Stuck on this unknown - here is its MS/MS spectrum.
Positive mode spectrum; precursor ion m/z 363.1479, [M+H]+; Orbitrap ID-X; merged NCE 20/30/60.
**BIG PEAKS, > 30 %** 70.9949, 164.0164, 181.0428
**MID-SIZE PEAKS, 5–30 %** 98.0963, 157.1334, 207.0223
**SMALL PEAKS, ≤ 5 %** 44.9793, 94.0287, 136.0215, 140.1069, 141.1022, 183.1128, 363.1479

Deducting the [M+H]+ adduct from the precursor gives 363.1479 - 1.0073 = 362.1406 Da.
Note: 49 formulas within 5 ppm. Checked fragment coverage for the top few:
C11H23N8O2PS +1.1 ppm, 100%
C17H22N4O3S -1.8 ppm, 100%
C10H19FN10O2S +2.5 ppm, 100%
Coverage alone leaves C17H22N4O3S and C11H23N8O2PS tied. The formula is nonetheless C17H22N4O3S (-1.8 ppm, RDBE 9).
Main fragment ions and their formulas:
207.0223 C9H7N2O2S+, loss of C8H16N2O
181.0428 C8H9N2OS+, loss of C9H14N2O2
164.0164 C8H6NOS+, loss of C9H17N3O2
157.1334 C8H17N2O+, loss of C9H6N2O2S
136.0215 C7H6NS+, loss of C10H17N3O3
98.0963 C6H12N+, loss of C11H11N3O3S
Each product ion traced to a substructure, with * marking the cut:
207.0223 *C(=O)NCc1csc(-c2ccco2)n1
181.0428 *NCc1csc(-c2ccco2)n1
164.0164 *Cc1csc(-c2ccco2)n1
157.1334 *NCC1CCN(C(C)=O)CC1
Structure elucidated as CC(=O)N1CCC(CNC(=O)NCc2csc(-c3ccco3)n2)CC1; its formula is C17H22N4O3S.
